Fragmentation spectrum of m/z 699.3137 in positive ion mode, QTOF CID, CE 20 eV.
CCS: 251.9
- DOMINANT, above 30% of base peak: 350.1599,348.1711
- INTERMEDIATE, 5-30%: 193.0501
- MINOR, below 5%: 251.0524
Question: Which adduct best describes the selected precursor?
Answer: [2M+H]+
Question: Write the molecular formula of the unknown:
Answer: C18H23NO6
Question: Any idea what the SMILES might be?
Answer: COc1cc(C(=O)OCC(=O)N2CCC(C)CC2)cc2c1OCCO2
Question: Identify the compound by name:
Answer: 2-(4-methylpiperidin-1-yl)-2-oxoethyl 8-methoxy-2,3-dihydro-1,4-benzodioxine-6-carboxylate
